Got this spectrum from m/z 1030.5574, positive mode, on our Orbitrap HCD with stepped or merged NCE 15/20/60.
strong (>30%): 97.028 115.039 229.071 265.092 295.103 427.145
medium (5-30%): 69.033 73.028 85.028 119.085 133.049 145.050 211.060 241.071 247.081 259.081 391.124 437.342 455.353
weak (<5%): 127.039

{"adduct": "[M+NH4]+", "formula": "C51H80O20", "smiles": "C=C1CCC2(C(=O)O)CCC3(C)C(=CCC4C5(C)CCC(OC6OC(COC7OCC(O)C(OC8OCC(O)C(O)C8O)C7O)C(OC7OCC(O)C(O)C7O)C(O)C6O)C(C)(C)C5CCC43C)C2C1C"}
